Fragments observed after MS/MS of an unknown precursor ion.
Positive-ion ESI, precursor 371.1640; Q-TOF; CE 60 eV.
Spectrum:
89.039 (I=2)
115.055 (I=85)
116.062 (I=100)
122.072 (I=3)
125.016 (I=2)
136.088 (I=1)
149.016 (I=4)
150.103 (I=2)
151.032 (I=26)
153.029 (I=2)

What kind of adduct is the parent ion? [M+H]+. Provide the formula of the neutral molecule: C20H23ClN4O. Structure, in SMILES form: Cc1ccc(N2CCCN(C(=O)C3(c4cccc(Cl)c4)CC3)CC2)nn1.
